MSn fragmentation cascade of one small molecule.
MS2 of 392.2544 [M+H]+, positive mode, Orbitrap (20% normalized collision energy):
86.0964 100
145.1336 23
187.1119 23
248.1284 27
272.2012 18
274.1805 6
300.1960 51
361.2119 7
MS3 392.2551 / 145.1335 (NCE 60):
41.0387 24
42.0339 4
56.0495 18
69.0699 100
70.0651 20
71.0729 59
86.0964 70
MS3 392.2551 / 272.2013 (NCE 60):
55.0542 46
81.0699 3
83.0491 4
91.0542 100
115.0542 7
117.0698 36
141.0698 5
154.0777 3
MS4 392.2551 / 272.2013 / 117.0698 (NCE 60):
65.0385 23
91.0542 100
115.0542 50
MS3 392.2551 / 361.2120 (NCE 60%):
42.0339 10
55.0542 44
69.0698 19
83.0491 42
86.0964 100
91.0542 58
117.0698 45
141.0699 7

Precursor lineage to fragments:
C21H34N3O4+, minus C14H17NO3 gives C7H17N2O+
C21H34N3O4+, minus C3H8N2O3 gives C18H26NO+, minus C9H17NO gives C9H9+
C21H34N3O4+, minus CH5N gives C20H29N2O4+
Formula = C21H33N3O4
Class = Peptidomimetics / Hybrid peptides
Smiles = CNC(=O)C(NC(=O)C(CCCc1ccccc1)C(C)N(O)C=O)C(C)(C)C
